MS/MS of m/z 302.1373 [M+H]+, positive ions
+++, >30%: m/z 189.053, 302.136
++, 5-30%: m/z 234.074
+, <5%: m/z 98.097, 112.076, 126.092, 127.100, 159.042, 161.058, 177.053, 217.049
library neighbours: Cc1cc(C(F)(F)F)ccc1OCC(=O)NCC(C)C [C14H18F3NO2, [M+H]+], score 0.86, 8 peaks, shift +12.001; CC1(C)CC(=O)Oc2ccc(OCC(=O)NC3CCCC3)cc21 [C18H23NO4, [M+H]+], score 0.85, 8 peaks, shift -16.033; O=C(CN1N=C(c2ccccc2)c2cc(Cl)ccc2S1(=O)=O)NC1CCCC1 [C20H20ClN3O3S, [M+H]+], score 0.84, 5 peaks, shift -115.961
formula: C15H18F3NO2
fragments: 234.074 C10H11F3NO2+, 189.053 C9H8F3O+, 126.092 C7H12NO+
smiles: Cc1cc(C(F)(F)F)ccc1OCC(=O)NCC1CCC1
instrument: Bruker timsTOF Pro 2
collision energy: 20 eV
ccs: 175.8
